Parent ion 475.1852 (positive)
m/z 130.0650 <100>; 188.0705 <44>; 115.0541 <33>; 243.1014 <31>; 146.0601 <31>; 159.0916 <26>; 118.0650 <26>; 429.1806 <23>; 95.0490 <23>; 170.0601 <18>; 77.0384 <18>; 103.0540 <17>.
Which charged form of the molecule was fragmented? [M+H]+. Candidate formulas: C26H29F2O4P (+1.6 ppm), C19H27F5N2O6 (-2.1 ppm), C27H26N2O6 (-2.5 ppm); 140 CHNOPSFCl formulas within 5 ppm. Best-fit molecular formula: C27H26N2O6. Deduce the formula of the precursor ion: C27H27N2O6+. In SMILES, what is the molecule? CC(Oc1ccc2c3c(c(=O)oc2c1)CCCC3)C(=O)NC(Cc1c[nH]c2ccccc12)C(=O)O. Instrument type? Orbitrap ID-X, MSn scans merged into one pseudo-MS2. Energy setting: stepped or merged NCE 20/30/40/60.
